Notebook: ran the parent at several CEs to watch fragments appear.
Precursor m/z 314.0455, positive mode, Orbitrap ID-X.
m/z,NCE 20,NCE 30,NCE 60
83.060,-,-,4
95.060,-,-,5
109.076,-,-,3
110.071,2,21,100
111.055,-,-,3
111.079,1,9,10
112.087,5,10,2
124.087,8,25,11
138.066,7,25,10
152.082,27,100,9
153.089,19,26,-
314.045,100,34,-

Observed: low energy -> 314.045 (C13H14Cl2N3O2+) base peak; high energy -> 110.071 (C5H8N3+) base peak.
{"adduct": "[M+H]+", "fragments": "153.089 C7H11N3O+; 152.082 C7H10N3O+; 138.066 C6H8N3O+; 124.087 C6H10N3+; 110.071 C5H8N3+", "formula": "C13H13Cl2N3O2", "smiles": "Cc1cc(NC(=O)COc2ccc(Cl)cc2Cl)n(C)n1"}
